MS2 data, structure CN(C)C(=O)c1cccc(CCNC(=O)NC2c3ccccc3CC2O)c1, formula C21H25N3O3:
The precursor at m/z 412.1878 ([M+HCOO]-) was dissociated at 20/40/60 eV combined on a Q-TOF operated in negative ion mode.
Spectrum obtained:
strong (>30%): 130.066 348.171 366.183
medium (5-30%): 148.076 173.072 191.082 412.188
Ion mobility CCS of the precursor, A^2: 195.4
